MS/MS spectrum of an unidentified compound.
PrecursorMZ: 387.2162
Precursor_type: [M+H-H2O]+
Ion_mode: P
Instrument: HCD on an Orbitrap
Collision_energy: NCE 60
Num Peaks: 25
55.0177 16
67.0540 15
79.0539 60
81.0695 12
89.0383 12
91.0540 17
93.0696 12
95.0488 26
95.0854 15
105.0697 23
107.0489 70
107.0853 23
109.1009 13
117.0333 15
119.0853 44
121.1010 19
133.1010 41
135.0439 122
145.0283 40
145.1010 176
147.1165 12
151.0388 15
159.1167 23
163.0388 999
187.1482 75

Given [M+H-H2O]+, one obtains M = 387.2162 + 17.0033 = 404.2195 Da.
Mass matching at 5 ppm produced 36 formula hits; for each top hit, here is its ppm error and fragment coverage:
C21H34F2O3S -0.5 ppm, 98%
C23H32O6 -1.0 ppm, 100%
C17H33N4O5P +1.6 ppm, 98%
C16H32N6O4S -2.7 ppm, 98%
Selected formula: C23H32O6 (error -1.0 ppm, RDBE 8).
Top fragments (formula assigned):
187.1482 C14H19+, loss of C9H12O5
163.0388 C9H7O3+, loss of C14H24O2
145.1010 C11H13+, loss of C12H18O5
135.0439 C8H7O2+, loss of C15H24O3
119.0853 C9H11+, loss of C14H20O5
107.0489 C7H7O+, loss of C16H24O4
79.0539 C6H7+, loss of C17H24O5
Give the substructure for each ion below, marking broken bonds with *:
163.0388 *Cc1c(O)cc(CO)c(C=O)c1*
This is Mer NF5003B (C23H32O6): CC1CCC2C(C)(C)C(O)C(O)CC2(C)C12Cc1c(O)cc(CO)c(C=O)c1O2
Class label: Organoheterocyclic compounds / Benzofurans
The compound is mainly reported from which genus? Stachybotrys
